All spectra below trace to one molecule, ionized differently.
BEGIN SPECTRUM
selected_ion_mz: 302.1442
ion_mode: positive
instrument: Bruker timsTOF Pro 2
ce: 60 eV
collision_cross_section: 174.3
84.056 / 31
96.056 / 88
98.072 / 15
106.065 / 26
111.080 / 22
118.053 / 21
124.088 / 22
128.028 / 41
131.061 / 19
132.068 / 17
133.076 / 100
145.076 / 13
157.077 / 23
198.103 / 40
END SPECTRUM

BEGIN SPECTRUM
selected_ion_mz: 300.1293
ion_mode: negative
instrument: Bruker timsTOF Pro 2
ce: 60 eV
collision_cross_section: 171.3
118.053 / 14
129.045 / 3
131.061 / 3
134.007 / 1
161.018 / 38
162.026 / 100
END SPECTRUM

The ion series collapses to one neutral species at 301.1369 from 302.1442 as [M+H]+, 301.1366 from 300.1293 as [M-H]-.
Formula	C15H19N5S
Fragments	from the [M-H]- precursor, 162.026 C8H6N2S-; 161.018 C8H5N2S-; 118.053 C7H6N2-
Smiles	CCCn1c(C)nnc1CSc1nc2cc(C)ccc2[nH]1
